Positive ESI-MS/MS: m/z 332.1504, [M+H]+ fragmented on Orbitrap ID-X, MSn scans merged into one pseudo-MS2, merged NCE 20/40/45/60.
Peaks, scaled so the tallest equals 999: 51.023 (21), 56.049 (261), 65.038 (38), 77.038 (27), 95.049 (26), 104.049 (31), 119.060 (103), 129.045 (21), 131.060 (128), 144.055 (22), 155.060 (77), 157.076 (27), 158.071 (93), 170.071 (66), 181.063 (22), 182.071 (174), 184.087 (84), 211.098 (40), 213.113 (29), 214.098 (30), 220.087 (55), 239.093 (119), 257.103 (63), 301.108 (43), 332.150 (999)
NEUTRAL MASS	331.1433
PRECURSOR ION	C19H18N5O+
FRAGMENTS	239.093 C13H11N4O+, 182.071 C11H8N3+, 119.060 C7H7N2+
DIAGNOSTIC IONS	77.038 = phenyl
FORMULA	C19H17N5O
RDBE	14
GROUPS	benzene ring; imidazole; pyrazole
SMILES	Cc1c(N=Cc2nc3ccccc3[nH]2)c(=O)n(-c2ccccc2)n1C
